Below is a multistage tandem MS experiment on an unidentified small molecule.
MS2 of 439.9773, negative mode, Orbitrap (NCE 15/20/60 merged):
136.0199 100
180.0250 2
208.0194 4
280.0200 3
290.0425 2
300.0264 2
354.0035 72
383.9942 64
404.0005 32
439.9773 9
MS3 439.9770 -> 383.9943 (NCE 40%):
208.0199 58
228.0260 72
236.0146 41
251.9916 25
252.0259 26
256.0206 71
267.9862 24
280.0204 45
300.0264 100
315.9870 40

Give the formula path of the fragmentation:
C16H8ClF5NO4S- -(ClFH2)-> C16H6F4NO4S-
1. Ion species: [M+Cl]-
2. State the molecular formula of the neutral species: C16H8F5NO4S
3. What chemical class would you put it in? Organic oxygen compounds > Organooxygen compounds > Ethers
4. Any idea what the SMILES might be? N#Cc1cc(F)cc(Oc2ccc3c(c2C(F)F)C(O)C(F)(F)S3(=O)=O)c1
5. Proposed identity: HIF-2alpha-IN-1
